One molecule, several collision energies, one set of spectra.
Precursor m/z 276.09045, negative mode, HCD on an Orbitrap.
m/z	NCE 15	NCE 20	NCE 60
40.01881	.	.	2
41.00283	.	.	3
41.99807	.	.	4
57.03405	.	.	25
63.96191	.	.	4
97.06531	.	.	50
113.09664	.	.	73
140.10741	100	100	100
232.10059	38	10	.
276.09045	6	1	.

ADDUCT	[M-H]-
FRAGMENTS	232.10059 C10H18NO3S-, 140.10741 C8H14NO-, 113.09664 C7H13O-, 97.06531 C6H9O-, 57.03405 C3H5O-
FORMULA	C11H19NO5S
SMILES	CCCCCC(=O)N1CCS(=O)(=O)CC1C(=O)O
NAME	4-Hexanoyl-1,1-dioxo-1,4-thiazinane-3-carboxylic acid
